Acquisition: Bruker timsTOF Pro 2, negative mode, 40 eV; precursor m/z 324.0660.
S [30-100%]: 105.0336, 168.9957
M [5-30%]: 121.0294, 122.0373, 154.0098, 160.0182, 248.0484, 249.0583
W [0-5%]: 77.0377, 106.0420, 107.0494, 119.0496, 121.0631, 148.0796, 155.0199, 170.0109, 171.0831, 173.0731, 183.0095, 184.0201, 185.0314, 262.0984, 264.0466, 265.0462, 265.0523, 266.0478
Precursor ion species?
[M-H]-
Neutral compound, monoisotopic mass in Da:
325.0732
State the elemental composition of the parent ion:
C13H14N3O5S-
Annotate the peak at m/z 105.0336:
C7H5O-
To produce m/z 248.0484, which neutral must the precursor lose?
C2H4O3
Best-fit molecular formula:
C13H15N3O5S
Output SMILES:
COc1ccc(CC(=O)O)cc1S(=O)(=O)Nc1cnn(C)c1
